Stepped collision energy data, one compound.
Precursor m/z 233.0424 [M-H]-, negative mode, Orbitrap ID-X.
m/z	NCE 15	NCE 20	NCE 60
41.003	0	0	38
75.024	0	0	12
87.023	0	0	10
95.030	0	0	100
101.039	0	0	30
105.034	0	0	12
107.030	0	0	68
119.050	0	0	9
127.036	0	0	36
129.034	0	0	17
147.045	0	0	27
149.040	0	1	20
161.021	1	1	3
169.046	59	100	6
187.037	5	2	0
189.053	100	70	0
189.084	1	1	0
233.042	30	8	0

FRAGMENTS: 189.053 C9H8F3O-, 169.046 C9H7F2O-, 149.040 C9H6FO-, 147.045 C9H7O2-, 129.034 C9H5O-, 127.036 C7H5F2-, 107.030 C7H4F-, 105.034 C7H5O-
FORMULA: C10H9F3O3
SMILES: CC(O)(C(=O)O)c1cccc(C(F)(F)F)c1
